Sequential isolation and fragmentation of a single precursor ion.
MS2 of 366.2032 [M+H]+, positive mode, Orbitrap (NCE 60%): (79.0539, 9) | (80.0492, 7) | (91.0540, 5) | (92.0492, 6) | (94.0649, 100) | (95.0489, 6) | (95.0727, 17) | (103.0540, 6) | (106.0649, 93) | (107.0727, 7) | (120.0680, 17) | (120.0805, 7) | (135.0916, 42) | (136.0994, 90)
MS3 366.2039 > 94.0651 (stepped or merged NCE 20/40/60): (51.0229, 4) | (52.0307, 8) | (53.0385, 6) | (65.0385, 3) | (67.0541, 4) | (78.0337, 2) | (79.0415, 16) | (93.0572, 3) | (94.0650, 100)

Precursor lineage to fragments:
C19H24N7O+ -(C13H16N6O)-> C6H8N+
Formula: C19H23N7O
Smiles: Cc1nnnn1C(Cc1ccccc1)C(=O)NCc1cccc(N(C)C)n1
